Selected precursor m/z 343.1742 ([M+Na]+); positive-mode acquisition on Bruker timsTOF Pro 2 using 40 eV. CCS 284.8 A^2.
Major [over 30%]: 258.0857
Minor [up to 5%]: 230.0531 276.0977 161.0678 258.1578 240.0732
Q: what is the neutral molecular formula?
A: C16H24N4O3
Q: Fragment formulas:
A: 258.0857 C11H13N3NaO3+, 230.0531 C9H9N3NaO3+
Q: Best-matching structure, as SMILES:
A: n1(C)nc(C(=O)NC2(C)CCC2)c(O)c1C(=O)NC1(C)CCC1
